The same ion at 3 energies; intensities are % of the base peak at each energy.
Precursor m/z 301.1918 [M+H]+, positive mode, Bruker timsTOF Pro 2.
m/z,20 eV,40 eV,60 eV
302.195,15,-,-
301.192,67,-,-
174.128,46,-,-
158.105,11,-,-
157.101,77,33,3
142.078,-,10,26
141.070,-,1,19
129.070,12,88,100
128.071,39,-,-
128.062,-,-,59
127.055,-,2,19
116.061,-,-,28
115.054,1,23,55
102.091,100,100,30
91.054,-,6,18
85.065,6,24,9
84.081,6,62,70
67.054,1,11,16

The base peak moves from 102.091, C5H12NO+, at the lowest energy to 129.070, C10H9+, at the highest.
Fragmentation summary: 174.128 C12H16N+, 157.101 C12H13+, 142.078 C11H10+, 141.070 C11H9+, 129.070 C10H9+, 128.071 C6H10NO2+, 128.062 C10H8+, 127.055 C10H7+. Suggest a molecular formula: C18H24N2O2. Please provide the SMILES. O=C(NCC1CC12CCc1ccccc12)N1CCCC1CO.
